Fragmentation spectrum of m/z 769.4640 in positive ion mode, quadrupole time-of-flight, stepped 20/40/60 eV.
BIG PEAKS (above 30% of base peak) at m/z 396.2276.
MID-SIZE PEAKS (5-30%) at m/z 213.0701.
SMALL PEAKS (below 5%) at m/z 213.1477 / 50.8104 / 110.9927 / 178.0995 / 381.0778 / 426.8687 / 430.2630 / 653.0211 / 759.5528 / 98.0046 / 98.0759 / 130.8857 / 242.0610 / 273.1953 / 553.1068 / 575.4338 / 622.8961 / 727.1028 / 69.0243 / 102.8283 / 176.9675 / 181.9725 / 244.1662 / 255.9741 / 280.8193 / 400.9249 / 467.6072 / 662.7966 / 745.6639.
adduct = [2M+Na]+
formula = C21H31N3O3
groups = amide; tertiary amine; benzene ring; piperidine; morpholine
smiles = Cc1cc(C)cc(C(=O)NCC(=O)N2CCC(CN3CCOCC3)CC2)c1
